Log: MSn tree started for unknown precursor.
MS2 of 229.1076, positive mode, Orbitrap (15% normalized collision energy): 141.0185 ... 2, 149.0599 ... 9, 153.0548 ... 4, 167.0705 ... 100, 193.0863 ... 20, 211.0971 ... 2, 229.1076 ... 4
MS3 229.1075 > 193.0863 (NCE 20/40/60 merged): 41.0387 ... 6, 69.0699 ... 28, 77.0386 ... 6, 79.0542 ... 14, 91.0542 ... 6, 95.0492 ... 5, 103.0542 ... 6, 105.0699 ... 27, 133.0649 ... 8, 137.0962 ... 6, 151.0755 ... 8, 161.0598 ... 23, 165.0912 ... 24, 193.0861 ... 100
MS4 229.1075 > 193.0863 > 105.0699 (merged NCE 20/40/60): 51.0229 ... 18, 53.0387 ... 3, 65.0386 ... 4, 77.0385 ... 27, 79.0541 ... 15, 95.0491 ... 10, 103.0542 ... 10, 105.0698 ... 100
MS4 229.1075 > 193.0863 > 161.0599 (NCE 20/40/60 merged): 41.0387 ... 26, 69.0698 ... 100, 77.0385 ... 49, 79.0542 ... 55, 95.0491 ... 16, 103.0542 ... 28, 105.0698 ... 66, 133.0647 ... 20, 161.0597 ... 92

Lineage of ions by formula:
C11H17O5+ -(H4O2)-> C11H13O3+ -(CH4O)-> C10H9O2+
- Anyone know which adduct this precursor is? [M+H]+
- Provide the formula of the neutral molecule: C11H16O5
- Which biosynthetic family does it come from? Polyketides > Cyclic polyketides > 2-pyrone derivatives
- Annotated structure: COc1cc(=O)oc(C(C)C(C)O)c1CO
- What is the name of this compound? (7S,8R)-(-)-Chlamydospordiol
